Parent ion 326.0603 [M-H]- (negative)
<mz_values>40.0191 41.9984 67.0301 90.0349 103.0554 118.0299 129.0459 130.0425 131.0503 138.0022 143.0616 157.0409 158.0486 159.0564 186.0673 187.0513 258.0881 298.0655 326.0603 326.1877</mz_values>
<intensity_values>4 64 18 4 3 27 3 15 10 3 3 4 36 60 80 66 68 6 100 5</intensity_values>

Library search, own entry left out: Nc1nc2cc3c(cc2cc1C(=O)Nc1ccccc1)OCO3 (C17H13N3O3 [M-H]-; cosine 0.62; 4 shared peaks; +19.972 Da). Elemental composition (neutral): C16H13N3O3S. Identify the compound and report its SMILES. O=C(NCc1ccsc1)c1cc(-c2ccc3c(c2)OCO3)n[nH]1. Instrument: Orbitrap ID-X, MSn scans merged into one pseudo-MS2. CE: stepped or merged NCE 20/30/40/45/60.
